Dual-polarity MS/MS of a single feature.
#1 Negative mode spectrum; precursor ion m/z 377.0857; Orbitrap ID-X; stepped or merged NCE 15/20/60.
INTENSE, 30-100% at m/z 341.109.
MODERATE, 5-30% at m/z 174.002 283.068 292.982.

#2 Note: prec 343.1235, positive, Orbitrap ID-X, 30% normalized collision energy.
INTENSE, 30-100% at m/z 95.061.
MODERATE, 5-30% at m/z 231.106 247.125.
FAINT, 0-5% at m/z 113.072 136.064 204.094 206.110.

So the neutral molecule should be 342.1163 from 377.0857 as [M+Cl]-; 342.1162 from 343.1235 as [M+H]+.
formula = C14H19FN4O3S
fragments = from the [M+H]+ precursor, 95.061 C5H7N2+
smiles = CC(CO)NS(=O)(=O)c1cc(F)ccc1NCc1ccn(C)n1
